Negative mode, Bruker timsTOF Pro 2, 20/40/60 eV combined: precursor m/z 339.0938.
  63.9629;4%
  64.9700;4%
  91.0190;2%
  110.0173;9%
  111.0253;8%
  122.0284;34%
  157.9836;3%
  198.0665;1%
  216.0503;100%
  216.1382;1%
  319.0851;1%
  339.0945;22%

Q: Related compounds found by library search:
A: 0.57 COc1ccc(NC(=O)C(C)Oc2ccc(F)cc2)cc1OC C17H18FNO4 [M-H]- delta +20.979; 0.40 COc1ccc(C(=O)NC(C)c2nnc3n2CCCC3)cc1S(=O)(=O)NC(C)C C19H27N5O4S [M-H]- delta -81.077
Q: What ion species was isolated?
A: [M-H]-
Q: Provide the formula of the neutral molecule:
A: C14H17FN4O3S
Q: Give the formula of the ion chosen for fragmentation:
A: C14H16FN4O3S-
Q: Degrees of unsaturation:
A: 8
Q: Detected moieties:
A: amide, sulfonamide, benzene ring, pyrazole, aryl fluoride
Q: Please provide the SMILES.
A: CC(C)NS(=O)(=O)c1ccc(F)c(C(=O)Nc2cnn(C)c2)c1
Q: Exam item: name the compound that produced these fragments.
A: 2-fluoro-N-(1-methyl-1H-pyrazol-4-yl)-5-[(propan-2-yl)sulfamoyl]benzamide
